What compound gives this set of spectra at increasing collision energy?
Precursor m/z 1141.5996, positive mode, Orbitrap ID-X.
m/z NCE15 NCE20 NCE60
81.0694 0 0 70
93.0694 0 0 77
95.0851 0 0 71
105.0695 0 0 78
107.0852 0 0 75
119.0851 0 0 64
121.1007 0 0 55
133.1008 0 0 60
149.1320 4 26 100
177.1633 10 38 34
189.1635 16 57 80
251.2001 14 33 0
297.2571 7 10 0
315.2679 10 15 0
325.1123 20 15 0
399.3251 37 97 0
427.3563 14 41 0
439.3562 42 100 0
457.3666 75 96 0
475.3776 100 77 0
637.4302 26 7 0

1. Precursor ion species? [M+H]+
2. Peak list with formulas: 325.1123 C12H21O10+
3. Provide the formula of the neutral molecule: C54H92O25
4. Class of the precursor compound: Lipids and lipid-like molecules > Prenol lipids
5. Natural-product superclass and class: Terpenoids / Triterpenoids
6. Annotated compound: Hosenkoside K
7. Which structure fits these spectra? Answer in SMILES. OC1C2CCC3C4(C)CCC(OC5OC(CO)C(O)C(O)C5OC5OC(CO)C(O)C(O)C5O)C(C)(COC5OC(CO)C(O)C(O)C5O)C4CCC3(C)C2(C)CCC12CCC(C(C)COC1OC(CO)C(O)C(O)C1O)OC2
8. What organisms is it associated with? Impatiens balsamina
